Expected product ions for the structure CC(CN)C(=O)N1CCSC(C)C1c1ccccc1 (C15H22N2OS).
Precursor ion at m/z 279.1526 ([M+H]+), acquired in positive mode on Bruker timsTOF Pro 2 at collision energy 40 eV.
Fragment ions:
BIG PEAKS, 30-100%:
100.076 [C5H10NO+],132.048 [C5H10NOS+],149.042 [C9H9S+]
MID-SIZE PEAKS, 5-30%:
76.022 [C2H6NS+],77.006,85.076 [C4H9N2+],91.055 [C7H7+],105.070 [C8H9+],115.055 [C9H7+],116.062 [C9H8+],117.070 [C9H9+],134.019 [C8H6S+],144.048 [C6H10NOS+],161.075 [C6H13N2OS+]
SMALL PEAKS, 0-5%:
177.074 [C11H13S+]
CCS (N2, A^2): 167.8
